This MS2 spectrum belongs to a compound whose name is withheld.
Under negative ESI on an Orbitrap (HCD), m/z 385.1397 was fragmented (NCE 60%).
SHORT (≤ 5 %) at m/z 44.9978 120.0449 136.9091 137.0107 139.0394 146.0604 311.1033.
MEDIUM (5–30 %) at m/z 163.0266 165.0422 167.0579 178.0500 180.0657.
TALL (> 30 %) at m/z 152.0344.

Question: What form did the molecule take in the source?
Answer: [M-H]-
Question: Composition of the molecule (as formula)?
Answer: C20H22N2O6
Question: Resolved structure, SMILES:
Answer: COc1cc(N2CC(CNC(=O)c3ccccc3)OC2=O)cc(OC)c1OC
